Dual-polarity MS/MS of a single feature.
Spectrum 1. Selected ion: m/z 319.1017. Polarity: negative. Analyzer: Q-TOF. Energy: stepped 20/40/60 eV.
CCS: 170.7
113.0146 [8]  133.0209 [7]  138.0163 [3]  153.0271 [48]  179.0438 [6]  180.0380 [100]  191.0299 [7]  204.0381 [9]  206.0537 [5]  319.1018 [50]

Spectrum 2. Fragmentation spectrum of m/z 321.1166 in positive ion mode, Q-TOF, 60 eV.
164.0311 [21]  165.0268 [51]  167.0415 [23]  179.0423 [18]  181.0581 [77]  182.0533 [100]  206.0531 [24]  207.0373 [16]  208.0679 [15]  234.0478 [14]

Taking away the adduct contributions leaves 320.1090 from 319.1017 as [M-H]-, 320.1093 from 321.1166 as [M+H]+.
- What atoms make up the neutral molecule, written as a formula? C15H14F2N4O2
- Major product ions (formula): from the [M-H]- precursor, 206.0537 C10H6F2N3-; 204.0381 C10H4F2N3-; 180.0380 C8H4F2N3-; 179.0438 C9H5F2N2-
- Propose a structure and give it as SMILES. CC(C)N1C(=O)CC(Nc2ncnc3cc(F)c(F)cc23)C1=O
